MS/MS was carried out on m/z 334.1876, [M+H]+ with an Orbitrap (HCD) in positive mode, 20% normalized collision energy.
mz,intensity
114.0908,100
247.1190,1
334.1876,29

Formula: C16H23N5O3
Fragments: 114.0908 C6H12NO+
Smiles: Cc1cnc2c(c1NCCN1CCOCC1)c(=O)n(C)c(=O)n2C
